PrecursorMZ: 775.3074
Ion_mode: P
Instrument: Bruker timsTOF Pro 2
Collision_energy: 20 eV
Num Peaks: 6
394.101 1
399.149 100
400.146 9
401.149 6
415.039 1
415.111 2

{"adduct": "[2M+Na]+", "formula": "C23H21FN2O2", "precursor_ion": "C46H42F2N4NaO4+", "rdbe": "14"}
